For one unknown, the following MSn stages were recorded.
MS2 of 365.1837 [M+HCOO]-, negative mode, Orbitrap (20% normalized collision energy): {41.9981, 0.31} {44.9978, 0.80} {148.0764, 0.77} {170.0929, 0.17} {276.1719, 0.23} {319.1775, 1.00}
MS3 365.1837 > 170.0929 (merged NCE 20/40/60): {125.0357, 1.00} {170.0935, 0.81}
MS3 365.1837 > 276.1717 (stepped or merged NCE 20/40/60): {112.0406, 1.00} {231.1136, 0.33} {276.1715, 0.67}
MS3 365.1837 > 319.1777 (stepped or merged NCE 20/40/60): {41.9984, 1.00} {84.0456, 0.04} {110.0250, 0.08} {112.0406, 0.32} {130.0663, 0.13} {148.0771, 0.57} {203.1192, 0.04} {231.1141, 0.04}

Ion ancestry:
C17H25N4O5- -(C10H13NO3)-> C7H12N3O2-
C17H25N4O5- -(C2H3NO3)-> C15H22N3O2-
C17H25N4O5- -(CH2O2)-> C16H23N4O3-
Deduce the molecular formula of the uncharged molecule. C16H24N4O3. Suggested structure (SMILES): CN(C)C(=O)C(C)NC(=O)CNC(C)(C(N)=O)c1ccccc1.
